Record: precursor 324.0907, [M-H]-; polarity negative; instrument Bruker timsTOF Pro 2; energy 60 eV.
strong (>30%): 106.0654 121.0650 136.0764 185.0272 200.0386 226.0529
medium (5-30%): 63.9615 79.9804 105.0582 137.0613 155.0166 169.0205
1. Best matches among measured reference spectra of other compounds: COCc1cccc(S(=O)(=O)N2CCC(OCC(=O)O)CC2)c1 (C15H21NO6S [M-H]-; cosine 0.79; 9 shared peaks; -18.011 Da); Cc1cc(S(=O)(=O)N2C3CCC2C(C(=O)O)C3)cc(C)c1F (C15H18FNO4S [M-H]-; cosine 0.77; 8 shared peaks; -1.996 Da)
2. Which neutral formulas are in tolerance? C15H19NO5S (-1.3 ppm), C12H17F2NO7 (+2.1 ppm), C10H19F4NO4S (+2.7 ppm), C10H20ClF4N3S (-7.0 ppm); 58 CHNOPSFCl formulas within 10 ppm
3. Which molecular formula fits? C15H19NO5S
4. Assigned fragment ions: 226.0529 C10H12NO3S-, 200.0386 C8H10NO3S-, 185.0272 C8H9O3S-, 121.0650 C8H9O-, 106.0654 C7H8N-
5. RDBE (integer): 7
6. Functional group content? carboxylic acid; methoxy; sulfonamide; benzene ring; pyrrolidine
7. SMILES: COCc1cccc(S(=O)(=O)N2C3CCC2C(C(=O)O)C3)c1
